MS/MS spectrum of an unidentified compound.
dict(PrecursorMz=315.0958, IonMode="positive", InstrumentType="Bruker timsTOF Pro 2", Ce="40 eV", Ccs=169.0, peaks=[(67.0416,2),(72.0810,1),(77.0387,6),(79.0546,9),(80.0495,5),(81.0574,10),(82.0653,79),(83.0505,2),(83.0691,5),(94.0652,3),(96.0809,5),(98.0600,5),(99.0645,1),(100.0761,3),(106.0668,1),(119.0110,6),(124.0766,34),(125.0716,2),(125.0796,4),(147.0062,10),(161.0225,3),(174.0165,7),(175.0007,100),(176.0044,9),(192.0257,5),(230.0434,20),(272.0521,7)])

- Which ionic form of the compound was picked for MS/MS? [M+H]+
- Which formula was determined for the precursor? C14H14F3N2O3+
- Annotate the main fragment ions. 175.0007 C7H2F3O2+; 147.0062 C6H2F3O+; 82.0653 C5H8N+
- Fragment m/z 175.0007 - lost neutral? C7H12N2O
- Which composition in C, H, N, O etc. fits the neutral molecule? C14H13F3N2O3
- Calc. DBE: 8
- Inferred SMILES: Cc1noc(C)c1C(C)NC(=O)c1cc(F)c(F)c(O)c1F
- What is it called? N-[1-(3,5-dimethyl-1,2-oxazol-4-yl)ethyl]-2,4,5-trifluoro-3-hydroxybenzamide
